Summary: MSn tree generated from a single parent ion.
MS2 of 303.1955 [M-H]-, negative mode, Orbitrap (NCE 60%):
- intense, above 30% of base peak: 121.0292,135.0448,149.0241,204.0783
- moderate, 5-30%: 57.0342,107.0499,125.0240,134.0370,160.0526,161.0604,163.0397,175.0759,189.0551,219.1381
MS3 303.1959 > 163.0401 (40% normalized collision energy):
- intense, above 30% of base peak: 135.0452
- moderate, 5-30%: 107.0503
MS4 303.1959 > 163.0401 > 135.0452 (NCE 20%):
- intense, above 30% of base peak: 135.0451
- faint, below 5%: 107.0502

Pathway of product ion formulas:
C19H27O3- -(C10H20)-> C9H7O3- -(CO)-> C8H7O2-
Which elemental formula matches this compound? C19H28O3. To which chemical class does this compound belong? Prenol lipids / Quinone and hydroquinone lipids. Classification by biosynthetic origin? Polyketides > Aromatic polyketides. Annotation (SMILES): CCCCCCCc1c(O)cc(CC=C(C)C)c(O)c1C=O. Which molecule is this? Flavoglaucin. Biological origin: Aspergillus glaucus, Aspergillus ruber and 3 more.
